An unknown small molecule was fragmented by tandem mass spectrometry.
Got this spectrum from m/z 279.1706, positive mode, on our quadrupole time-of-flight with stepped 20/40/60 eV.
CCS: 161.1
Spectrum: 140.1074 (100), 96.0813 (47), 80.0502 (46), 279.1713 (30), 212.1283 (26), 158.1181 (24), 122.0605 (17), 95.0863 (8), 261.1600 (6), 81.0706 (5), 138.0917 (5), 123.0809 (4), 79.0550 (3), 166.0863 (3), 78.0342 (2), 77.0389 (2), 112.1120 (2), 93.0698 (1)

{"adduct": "[M+H]+", "neutral_mass": "278.1630", "precursor_ion": "C15H23N2O3+", "fragments": "261.1600 C15H21N2O2+, 212.1283 C11H18NO3+, 158.1181 C8H16NO2+, 140.1074 C8H14NO+, 122.0605 C7H8NO+, 96.0813 C6H10N+, 95.0863 C7H11+, 80.0502 C5H6N+", "neutral_losses": "H2O (water) to 261.1600", "formula": "C15H22N2O3", "rdbe": "6", "groups": "carboxylic acid; amide; piperidine", "smiles": "O=C(O)CCC1CCCN(C(=O)CCn2cccc2)C1"}
